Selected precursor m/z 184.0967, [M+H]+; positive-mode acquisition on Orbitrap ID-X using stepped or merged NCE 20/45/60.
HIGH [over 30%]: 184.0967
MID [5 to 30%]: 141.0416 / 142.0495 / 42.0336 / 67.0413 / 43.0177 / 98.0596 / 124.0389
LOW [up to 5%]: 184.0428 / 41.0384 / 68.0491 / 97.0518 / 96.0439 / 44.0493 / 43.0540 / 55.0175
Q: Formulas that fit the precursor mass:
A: C7H15F2NS (+0.5 ppm), C9H13NO3 (-0.7 ppm), C4H14ClN5O (+4.0 ppm)
Q: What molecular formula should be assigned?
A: C9H13NO3
Q: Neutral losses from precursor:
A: C3H6 (propene) to 142.0495
Q: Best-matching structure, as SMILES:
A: Cc1nc(CC(C)C)oc1C(=O)O
